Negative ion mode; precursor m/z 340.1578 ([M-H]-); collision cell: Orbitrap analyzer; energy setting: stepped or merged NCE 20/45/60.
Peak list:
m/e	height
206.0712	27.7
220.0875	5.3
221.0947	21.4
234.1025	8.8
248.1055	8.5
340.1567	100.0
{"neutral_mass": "341.1661", "precursor_ion": "C17H26NO4S-", "formula": "C17H27NO4S", "rdbe": "5", "groups": "sulfonamide, benzene ring", "name": "N-cycloheptyl-2,5-diethoxybenzenesulfonamide", "smiles": "CCOc1ccc(OCC)c(S(=O)(=O)NC2CCCCCC2)c1"}
